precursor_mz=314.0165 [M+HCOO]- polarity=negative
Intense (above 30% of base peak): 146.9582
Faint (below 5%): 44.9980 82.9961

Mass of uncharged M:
269.0180
Which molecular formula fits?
C11H11NO3S2
Fragment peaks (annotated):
146.9582 C4H3O2S2-, 82.9961 C4H3S-
Translate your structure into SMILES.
CN(c1ccc(O)cc1)S(=O)(=O)c1cccs1
Instrument:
Orbitrap ID-X
Energy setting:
15% (normalized)
